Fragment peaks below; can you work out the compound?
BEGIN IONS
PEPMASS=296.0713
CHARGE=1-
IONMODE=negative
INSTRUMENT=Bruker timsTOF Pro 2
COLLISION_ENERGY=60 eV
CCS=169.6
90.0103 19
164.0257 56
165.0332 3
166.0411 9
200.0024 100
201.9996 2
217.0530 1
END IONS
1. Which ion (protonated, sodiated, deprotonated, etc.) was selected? [M-H]-
2. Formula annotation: C15H12ClN5
3. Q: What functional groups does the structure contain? aniline nitrogen; nitrile; benzene ring; pyridine; pyrazole; aryl chloride
4. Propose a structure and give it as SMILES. Cn1cc(CNc2c(C#N)cnc3ccc(Cl)cc23)cn1
